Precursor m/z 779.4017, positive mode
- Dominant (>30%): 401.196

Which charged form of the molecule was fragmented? [2M+Na]+
Which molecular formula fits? C22H26N4O2
Instrument: Bruker timsTOF Pro 2
Collision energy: 60 eV
CCS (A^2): 280.4
